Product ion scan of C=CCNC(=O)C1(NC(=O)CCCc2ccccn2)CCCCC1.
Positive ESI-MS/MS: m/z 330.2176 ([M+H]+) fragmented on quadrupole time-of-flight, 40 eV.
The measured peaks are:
30-100%: 120.0816	148.0766 | 5-30%: 147.0926 | 0-5%: 92.0502	98.0971
